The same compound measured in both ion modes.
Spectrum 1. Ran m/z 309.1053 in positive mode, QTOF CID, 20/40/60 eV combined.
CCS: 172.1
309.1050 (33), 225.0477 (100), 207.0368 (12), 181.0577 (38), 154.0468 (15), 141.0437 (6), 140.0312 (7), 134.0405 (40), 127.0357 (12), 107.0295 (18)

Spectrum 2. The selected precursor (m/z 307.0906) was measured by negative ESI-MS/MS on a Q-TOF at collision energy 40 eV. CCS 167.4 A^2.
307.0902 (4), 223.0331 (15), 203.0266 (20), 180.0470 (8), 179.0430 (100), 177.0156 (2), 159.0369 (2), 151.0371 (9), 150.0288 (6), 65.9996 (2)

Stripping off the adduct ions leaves 308.0980 from 309.1053 as [M+H]+; 308.0979 from 307.0906 as [M-H]-.
1. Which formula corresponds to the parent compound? C15H14F2N2O3
2. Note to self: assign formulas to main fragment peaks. from the [M+H]+ precursor, 225.0477 C10H7F2N2O2+; 207.0368 C10H5F2N2O+; 181.0577 C9H7F2N2+; 141.0437 C9H5N2+
3. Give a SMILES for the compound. O=C(OC1CCOCC1)c1c[nH]nc1-c1c(F)cccc1F
